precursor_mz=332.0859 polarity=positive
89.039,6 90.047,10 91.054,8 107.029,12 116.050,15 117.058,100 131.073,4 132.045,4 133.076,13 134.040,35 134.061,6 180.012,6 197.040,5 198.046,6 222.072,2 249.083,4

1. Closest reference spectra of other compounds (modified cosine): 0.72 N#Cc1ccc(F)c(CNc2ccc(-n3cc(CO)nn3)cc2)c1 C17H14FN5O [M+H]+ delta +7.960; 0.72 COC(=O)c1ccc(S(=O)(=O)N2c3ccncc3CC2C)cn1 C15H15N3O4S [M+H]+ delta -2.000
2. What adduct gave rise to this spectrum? [M+H]+
3. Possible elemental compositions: C16H14FN3O2S (-1.4 ppm), C10H13F4N3O5 (-1.5 ppm), C9H11F2N9OS (+3.3 ppm), C13H15F2N3O3S (-4.8 ppm); 75 CHNOPSFCl formulas within 10 ppm
4. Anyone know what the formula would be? C16H14FN3O2S
5. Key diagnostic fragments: 91.054 = benzyl/tropylium
6. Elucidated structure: N#Cc1cc(F)ccc1CN1CCc2ccc(S(N)(=O)=O)cc21
7. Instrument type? Bruker timsTOF Pro 2
8. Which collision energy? 60 eV
9. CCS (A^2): 172.8
